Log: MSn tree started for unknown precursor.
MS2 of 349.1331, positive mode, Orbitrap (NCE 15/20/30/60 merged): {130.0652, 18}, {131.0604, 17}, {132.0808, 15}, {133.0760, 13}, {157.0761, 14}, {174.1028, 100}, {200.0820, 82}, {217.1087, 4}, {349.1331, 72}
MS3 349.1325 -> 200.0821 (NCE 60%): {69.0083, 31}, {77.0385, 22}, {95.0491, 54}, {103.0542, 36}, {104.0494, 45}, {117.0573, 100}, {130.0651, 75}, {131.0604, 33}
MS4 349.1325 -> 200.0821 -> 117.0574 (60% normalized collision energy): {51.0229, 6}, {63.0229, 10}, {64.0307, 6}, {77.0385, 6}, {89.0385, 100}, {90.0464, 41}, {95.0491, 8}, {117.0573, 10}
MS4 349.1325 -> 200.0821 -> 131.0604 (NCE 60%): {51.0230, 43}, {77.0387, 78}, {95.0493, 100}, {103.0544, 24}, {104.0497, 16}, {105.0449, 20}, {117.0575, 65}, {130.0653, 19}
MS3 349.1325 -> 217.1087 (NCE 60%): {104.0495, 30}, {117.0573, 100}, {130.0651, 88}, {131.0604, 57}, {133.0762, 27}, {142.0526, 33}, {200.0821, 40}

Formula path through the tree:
C16H21N4O3S+ -(C5H11NO2S)-> C11H10N3O+
C16H21N4O3S+ -(C5H8O2S)-> C11H13N4O+
- So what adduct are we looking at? [M+H]+
- What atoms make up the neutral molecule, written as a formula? C16H20N4O3S
- Structure, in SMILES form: Cc1cc(NC(=O)NC2(C)CCS(=O)(=O)C2)nn1-c1ccccc1
